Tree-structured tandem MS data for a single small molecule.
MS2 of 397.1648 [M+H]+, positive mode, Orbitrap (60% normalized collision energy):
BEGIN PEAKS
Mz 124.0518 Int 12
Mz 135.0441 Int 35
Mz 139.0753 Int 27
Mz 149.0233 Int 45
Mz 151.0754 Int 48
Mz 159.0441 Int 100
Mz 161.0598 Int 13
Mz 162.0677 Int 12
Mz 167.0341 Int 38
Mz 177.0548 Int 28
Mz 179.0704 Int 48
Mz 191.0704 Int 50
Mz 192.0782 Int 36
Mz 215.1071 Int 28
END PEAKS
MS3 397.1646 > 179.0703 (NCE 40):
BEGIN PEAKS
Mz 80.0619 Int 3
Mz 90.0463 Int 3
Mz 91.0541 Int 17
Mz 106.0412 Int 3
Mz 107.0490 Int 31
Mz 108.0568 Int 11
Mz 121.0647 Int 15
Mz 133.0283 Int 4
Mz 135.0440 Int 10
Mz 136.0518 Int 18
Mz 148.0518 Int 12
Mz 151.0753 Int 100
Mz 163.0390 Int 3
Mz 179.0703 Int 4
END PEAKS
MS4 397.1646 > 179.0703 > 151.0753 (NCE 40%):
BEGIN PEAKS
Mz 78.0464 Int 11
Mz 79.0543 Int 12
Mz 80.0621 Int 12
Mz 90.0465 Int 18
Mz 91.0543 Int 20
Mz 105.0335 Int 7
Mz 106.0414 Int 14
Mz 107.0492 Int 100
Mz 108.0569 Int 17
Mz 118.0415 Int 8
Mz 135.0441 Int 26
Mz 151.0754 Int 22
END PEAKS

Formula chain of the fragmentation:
C23H25O6+ -(C13H14O3)-> C10H11O3+ -(CO)-> C9H11O2+
1. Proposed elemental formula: C23H24O6
2. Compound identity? Dihydrorotenone
3. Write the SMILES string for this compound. COc1cc2c(cc1OC)C1C(=O)c3ccc4c(c3OC1CO2)CC(C(C)C)O4
4. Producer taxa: Tephrosia candida
